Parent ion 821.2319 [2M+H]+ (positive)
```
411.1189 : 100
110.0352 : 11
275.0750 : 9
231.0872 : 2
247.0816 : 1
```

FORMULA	C17H14F4N6O2
FRAGMENTS	110.0352 C4H4N3O+
SMILES	Cn1cnc(C(=O)N2CCC(c3nc(-c4cccc(F)c4)no3)(C(F)(F)F)C2)n1
INSTRUMENT	Bruker timsTOF Pro 2
COLLISION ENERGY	20/40/60 eV combined
CCS	252.4
